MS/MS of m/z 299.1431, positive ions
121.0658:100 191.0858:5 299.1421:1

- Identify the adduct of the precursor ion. [M+H]+
- Based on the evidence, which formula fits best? C14H22N2O3S
- Parent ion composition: C14H23N2O3S+
- Assign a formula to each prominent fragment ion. 191.0858 C7H15N2O2S+; 121.0658 C8H9O+
- Top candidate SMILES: COc1ccc(CNS(=O)(=O)N2CCCCC2C)cc1
- MS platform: Bruker timsTOF Pro 2
- Energy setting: 20 eV
- CCS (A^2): 158.6
